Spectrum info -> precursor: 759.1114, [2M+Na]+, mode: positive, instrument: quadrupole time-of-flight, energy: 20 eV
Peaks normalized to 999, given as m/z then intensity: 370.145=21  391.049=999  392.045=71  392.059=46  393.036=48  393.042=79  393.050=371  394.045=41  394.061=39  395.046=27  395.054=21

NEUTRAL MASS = 368.0598
FORMULA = C16H17ClN2O4S
PRECURSOR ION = C32H34Cl2N4NaO8S2+
RDBE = 9
